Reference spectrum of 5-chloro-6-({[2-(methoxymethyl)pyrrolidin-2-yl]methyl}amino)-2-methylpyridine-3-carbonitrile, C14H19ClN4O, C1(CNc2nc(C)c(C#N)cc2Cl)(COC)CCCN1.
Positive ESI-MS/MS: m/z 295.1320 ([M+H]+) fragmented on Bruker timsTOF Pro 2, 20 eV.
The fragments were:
mz_values = { 96.0812, 98.0970, 128.1074, 168.0326, 263.1063, 295.1324 };
intensity_values = { 89, 7, 41, 2, 16, 100 };
ion = ["C6H10N+", "C6H12N+", "C7H14NO+", "C7H7ClN3+", "C13H16ClN4+", "C14H20ClN4O+"]
